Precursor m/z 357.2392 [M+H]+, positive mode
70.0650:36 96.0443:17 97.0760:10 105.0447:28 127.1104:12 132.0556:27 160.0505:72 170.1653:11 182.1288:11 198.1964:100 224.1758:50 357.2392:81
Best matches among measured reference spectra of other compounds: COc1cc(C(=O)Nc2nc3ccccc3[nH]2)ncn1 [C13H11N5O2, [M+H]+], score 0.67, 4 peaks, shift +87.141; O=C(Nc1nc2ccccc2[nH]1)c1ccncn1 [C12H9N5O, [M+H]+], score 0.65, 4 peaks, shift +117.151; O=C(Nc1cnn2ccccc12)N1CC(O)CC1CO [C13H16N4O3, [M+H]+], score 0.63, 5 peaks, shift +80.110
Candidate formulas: C11H32N8O3S (+0.3 ppm), C19H28N6O (-1.5 ppm), C14H28F4N6 (+2.1 ppm), C21H31F3O (-2.2 ppm), C18H32N2O5 (+2.2 ppm); 13 CHNOPSFCl formulas within 5 ppm
Neutral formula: C19H28N6O
SMILES: CC(C)N1CCN(C2CCN(C(=O)Nc3cnn4ccccc34)C2)CC1
Instrument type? Orbitrap ID-X, MSn scans merged into one pseudo-MS2
Which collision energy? merged NCE 20/30/40/60
